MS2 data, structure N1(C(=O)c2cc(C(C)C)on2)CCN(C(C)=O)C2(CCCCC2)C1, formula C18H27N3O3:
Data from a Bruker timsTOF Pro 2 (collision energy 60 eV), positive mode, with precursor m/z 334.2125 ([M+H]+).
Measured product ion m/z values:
HIGH (above 30% of base peak)	137.0716 [C7H9N2O+], 138.0556 [C7H8NO2+], 181.0978 [C9H13N2O2+]
MID (5-30%)	86.0607 [C4H8NO+], 93.0707 [C7H9+], 95.0861 [C7H11+]
LOW (below 5%)	79.0561 [C6H7+], 87.0571, 156.0670, 180.1153
